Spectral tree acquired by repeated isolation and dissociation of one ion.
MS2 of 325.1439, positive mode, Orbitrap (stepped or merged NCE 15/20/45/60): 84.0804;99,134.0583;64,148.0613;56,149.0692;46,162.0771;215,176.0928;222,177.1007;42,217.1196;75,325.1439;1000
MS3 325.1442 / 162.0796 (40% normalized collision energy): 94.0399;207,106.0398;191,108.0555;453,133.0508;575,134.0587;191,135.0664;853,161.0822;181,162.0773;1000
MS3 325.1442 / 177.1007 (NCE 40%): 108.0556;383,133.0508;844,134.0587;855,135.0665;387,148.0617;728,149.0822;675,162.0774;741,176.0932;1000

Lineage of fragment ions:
C13H21N6O2S+, minus C5H10NO2S gives C8H11N5+
adduct	[M+H]+
formula	C13H20N6O2S
smiles	c1(N2CCC(N(C)S(C)(=O)=O)CC2)ncnc2ncn(C)c12
name	N-methyl-N-[1-(7-methyl-7H-purin-6-yl)piperidin-4-yl]methanesulfonamide
